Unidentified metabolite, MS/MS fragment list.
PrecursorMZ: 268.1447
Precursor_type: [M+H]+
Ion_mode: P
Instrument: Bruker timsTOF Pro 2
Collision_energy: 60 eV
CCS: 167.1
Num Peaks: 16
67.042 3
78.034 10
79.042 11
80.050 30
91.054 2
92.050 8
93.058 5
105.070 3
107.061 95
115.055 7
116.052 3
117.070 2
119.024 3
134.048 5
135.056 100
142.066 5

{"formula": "C16H17N3O", "smiles": "Cc1ccncc1NC(=O)N1CCc2ccccc2C1"}
